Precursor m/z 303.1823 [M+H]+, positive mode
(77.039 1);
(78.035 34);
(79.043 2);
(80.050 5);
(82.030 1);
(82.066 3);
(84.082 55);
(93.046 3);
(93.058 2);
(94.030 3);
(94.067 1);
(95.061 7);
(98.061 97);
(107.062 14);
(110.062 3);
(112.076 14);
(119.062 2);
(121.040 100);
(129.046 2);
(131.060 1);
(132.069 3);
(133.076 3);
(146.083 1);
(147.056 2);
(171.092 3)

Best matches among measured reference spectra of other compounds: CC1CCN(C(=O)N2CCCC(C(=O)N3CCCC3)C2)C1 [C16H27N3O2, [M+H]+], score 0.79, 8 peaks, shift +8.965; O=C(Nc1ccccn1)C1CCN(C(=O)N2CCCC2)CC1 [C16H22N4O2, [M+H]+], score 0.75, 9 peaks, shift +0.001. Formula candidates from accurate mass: C9H22N10S (+0.2 ppm), C8H24ClFN8O (+1.5 ppm), C16H22N4O2 (+2.5 ppm), C10H24F2N4O4 (-5.1 ppm), C11H20F2N8 (-9.5 ppm); 16 CHNOPSFCl formulas within 10 ppm. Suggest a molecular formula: C16H22N4O2. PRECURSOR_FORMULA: C16H23N4O2+. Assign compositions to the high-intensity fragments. 121.040 C6H5N2O+; 98.061 C5H8NO+; 84.082 C5H10N+. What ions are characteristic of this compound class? 84.082 = tetrahydropyridinium (piperidine type). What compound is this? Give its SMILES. O=C(Nc1cccnc1)C1CCCN(C(=O)N2CCCC2)C1. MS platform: Bruker timsTOF Pro 2. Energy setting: 60 eV. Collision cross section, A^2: 175.2.
